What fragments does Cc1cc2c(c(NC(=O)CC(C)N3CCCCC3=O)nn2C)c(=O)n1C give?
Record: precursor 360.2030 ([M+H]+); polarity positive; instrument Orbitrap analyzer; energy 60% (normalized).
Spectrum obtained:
Major, >30%	69.0331, 98.0961, 100.0753, 126.0909, 193.1081
Moderate, 5-30%	243.1240
Minor, <5%	56.0493, 58.0649, 82.0648, 168.1018, 178.0848, 228.1006
